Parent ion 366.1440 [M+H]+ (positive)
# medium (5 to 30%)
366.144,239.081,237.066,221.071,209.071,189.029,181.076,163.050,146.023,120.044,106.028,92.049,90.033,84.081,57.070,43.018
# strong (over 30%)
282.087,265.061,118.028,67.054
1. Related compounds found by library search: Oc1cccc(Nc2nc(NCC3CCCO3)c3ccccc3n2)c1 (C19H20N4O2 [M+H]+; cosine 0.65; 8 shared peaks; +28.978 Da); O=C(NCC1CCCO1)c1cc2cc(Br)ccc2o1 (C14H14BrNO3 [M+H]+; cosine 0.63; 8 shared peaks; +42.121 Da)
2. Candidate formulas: C15H20ClN7O2 (+0.1 ppm), C20H19N3O4 (-2.3 ppm), C14H24ClF4NO3 (-3.7 ppm), C11H26F2N3O4PS (+4.8 ppm); 41 CHNOPSFCl formulas within 5 ppm
3. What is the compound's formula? C20H19N3O4
4. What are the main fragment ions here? 282.087 C15H12N3O3+, 265.061 C15H9N2O3+, 239.081 C14H11N2O2+, 237.066 C14H9N2O2+, 209.071 C13H9N2O+, 189.029 C9H5N2O3+, 146.023 C8H4NO2+, 67.054 C5H7+
5. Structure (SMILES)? O=C(NC(CO)C1CC1)c1ccc2c(=O)n(-c3ccccc3)c(=O)[nH]c2c1
6. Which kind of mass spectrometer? Orbitrap ID-X
7. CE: NCE 20/30/60 merged
